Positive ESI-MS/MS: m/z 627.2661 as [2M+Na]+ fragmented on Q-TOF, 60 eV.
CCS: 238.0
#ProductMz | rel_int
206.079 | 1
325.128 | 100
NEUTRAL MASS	302.1379
FORMULA	C15H18N4O3
FRAGMENTS	325.128 C15H18N4NaO3+
SMILES	O=C(CCc1nc(-c2ccccn2)no1)NCC1CCCO1
